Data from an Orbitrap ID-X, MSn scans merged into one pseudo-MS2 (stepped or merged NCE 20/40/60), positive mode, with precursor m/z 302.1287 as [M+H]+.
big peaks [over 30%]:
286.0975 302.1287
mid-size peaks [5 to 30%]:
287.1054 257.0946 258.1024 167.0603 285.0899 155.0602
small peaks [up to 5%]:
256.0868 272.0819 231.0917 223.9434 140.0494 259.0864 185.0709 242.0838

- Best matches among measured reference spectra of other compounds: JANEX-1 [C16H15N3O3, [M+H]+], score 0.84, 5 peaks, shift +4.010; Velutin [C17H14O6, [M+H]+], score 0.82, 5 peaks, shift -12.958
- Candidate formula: C19H15N3O
- Give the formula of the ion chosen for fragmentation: C19H16N3O+
- Biosynthesis-based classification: Alkaloids; Tryptophan alkaloids
- Functional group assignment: lactam; aniline nitrogen; benzene ring
- Elucidated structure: CN1C2=C3N=c4ccccc4=C3CCN2C(=O)c2ccccc21
- Any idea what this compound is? Dehydroevodiamine
- Common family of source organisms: Rutaceae
